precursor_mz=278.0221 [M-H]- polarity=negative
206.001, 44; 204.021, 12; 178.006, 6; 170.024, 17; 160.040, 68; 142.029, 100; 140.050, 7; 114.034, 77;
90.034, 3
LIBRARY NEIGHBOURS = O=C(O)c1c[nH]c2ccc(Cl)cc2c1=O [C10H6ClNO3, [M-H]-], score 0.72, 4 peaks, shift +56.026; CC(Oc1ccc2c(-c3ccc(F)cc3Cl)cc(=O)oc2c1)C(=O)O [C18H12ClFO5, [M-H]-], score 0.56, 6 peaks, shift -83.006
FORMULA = C13H10ClNO4
PRECURSOR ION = C13H9ClNO4-
FRAGMENTS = 206.001 C10H5ClNO2-; 204.021 C11H7ClNO-; 170.024 C10H4NO2-
RDBE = 9
SMILES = O1CCOc2c(Cl)cc(-c3c[nH]cc3C(=O)O)cc21
NAME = 4-(8-chloro-2,3-dihydro-1,4-benzodioxin-6-yl)-1H-pyrrole-3-carboxylic acid
INSTRUMENT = Orbitrap ID-X
COLLISION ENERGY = NCE 60%
